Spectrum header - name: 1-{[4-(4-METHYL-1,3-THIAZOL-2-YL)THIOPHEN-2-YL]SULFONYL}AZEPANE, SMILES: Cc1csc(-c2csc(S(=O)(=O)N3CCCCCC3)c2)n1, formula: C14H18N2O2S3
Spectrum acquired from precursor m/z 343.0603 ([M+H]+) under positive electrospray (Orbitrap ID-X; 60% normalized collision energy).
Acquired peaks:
[[55.0539,15]  [70.0647,36]  [73.0102,15]  [98.0960,32]  [124.0212,18]  [179.9935,37]  [181.0013,100]  [182.0092,53]]
